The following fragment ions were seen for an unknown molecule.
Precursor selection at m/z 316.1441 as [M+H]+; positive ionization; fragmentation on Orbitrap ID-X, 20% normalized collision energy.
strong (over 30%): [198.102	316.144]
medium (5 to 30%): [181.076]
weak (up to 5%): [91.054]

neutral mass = 315.1372
precursor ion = C20H18N3O+
fragments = 198.102 C12H12N3+, 181.076 C12H9N2+, 91.054 C7H7+
diagnostic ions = 91.054 = benzyl/tropylium
formula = C20H17N3O
rdbe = 14
groups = amide, benzene ring, pyridine
smiles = O=C(Cc1ccccc1)NN=C(c1ccccc1)c1cccnc1
